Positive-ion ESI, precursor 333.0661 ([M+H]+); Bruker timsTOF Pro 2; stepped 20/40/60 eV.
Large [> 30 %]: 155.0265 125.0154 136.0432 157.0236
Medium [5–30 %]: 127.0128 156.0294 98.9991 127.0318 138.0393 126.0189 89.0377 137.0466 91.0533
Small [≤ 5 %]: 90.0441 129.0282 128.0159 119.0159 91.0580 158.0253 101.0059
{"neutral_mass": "332.0598", "formula": "C13H17ClN2O4S", "smiles": "COc1ccc(Cl)cc1CNC(=O)NC1CCS(=O)(=O)C1", "name": "1-[(5-chloro-2-methoxyphenyl)methyl]-3-(1,1-dioxo-1lambda6-thiolan-3-yl)urea"}
